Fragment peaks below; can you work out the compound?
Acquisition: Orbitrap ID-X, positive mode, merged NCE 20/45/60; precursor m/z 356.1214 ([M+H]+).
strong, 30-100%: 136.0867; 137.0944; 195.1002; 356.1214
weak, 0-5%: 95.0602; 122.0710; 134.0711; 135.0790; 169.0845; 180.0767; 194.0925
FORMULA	C16H16F3N3O3
SMILES	COC(=O)C1CCc2nnc(COc3cccc(C(F)(F)F)c3)n2C1
